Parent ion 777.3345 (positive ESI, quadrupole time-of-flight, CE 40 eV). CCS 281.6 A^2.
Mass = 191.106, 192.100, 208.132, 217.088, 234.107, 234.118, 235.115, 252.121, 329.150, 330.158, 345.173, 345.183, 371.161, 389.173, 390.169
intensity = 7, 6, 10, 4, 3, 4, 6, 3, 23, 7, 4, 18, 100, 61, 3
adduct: [2M+H]+
neutral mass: 388.1634
formula: C20H24N2O6
precursor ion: C40H49N4O12+
fragments: 371.161 C20H23N2O5+, 329.150 C18H21N2O4+, 217.088 C13H13O3+, 208.132 C12H18NO2+, 191.106 C12H15O2+
smiles: COc1cc2c(cc1OC)C(CC(=O)O)N(C(=O)Cc1c(C)noc1C)CC2
